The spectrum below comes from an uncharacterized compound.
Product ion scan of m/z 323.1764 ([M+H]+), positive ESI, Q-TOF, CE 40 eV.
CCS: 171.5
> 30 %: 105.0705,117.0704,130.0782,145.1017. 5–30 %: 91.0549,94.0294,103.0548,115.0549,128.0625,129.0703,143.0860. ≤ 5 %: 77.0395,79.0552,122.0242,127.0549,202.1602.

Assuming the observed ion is [M+H]+, M is 323.1764 - 1.0073 = 322.1691 Da.
Formula: C20H22N2O2, +3.1 ppm, RDBE 11 (one of 28 candidates at 10 ppm).
Key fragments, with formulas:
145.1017 C11H13+, loss of C9H10N2O2
130.0782 C10H10+, loss of C10H13N2O2
117.0704 C9H9+, loss of C11H14N2O2
105.0705 C8H9+, loss of C12H14N2O2
91.0549 C7H7+, loss of C13H16N2O2; benzyl/tropylium
Product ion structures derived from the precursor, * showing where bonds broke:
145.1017 *C1CC(c2ccccc2C)C1
130.0782 *c1ccccc1C1CC(*)C1
105.0705 *C(*)c1ccccc1C
91.0549 *c1ccccc1C
Formula C20H22N2O2 - structure Cc1ccccc1C1CC(N(C(=O)c2ncccc2O)C2CC2)C1.
